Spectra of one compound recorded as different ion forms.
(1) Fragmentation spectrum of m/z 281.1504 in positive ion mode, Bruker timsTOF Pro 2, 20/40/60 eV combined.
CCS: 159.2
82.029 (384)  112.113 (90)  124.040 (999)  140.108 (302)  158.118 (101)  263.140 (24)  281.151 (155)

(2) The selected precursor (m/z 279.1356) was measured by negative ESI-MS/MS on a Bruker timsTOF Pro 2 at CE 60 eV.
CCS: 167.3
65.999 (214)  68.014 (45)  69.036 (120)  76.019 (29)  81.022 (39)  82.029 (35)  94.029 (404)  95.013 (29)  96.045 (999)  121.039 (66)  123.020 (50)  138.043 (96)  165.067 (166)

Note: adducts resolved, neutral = 280.1431 from 281.1504 as [M+H]+; 280.1429 from 279.1356 as [M-H]-.
{"formula": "C14H20N2O4", "fragments": "from the [M+H]+ precursor, 158.118 C8H16NO2+; 140.108 C8H14NO+; 124.040 C6H6NO2+; 112.113 C7H14N+; 82.029 C4H4NO+", "smiles": "Cc1noc(C)c1C(=O)N1C(C)CCC(C(=O)O)C1C"}
